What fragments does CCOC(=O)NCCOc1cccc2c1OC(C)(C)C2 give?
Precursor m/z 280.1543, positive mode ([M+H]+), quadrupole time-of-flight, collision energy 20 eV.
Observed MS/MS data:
low: [280.155]
mid: [192.066]
high: [88.040 / 116.071 / 234.113]
